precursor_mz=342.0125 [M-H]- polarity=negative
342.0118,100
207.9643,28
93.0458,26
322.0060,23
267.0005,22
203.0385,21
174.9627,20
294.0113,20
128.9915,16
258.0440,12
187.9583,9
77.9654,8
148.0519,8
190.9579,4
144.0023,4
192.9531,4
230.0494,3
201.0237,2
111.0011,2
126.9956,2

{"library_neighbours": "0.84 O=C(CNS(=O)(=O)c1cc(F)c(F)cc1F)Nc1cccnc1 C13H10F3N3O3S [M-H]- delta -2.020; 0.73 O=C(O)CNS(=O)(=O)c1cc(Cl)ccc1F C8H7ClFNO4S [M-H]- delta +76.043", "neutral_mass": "343.0194", "candidate_formulas": "C13H11ClFN3O3S (+1.2 ppm), C8H15Cl2N7S2 (-2.8 ppm), C9H10ClF3N5O2P (-4.4 ppm), C10H6F5N3O5 (-8.7 ppm); 112 CHNOPSFCl formulas within 10 ppm", "formula": "C13H11ClFN3O3S", "precursor_ion": "C13H10ClFN3O3S-", "fragments": "322.0060 C13H9ClN3O3S-; 207.9643 C6H4ClFNO2S-; 93.0458 C5H5N2-", "neutral_losses": "FH (hydrogen fluoride) to 322.0060", "smiles": "O=C(CNS(=O)(=O)c1cc(Cl)ccc1F)Nc1cccnc1", "instrument": "Bruker timsTOF Pro 2", "collision_energy": "stepped 20/40/60 eV", "ccs": "172.2"}
